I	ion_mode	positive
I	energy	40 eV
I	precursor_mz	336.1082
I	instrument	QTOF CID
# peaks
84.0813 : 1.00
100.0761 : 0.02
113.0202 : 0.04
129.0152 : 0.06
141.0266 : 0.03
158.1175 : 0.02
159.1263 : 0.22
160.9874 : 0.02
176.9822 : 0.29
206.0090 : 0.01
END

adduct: [M+H]+
formula: C14H19F2NO4S
groups: methoxy, sulfonamide, benzene ring, morpholine, aryl fluoride
smiles: COCC1CN(S(=O)(=O)c2c(F)cccc2F)CC(C)(C)O1
name: 4-(2,6-difluorobenzenesulfonyl)-6-(methoxymethyl)-2,2-dimethylmorpholine
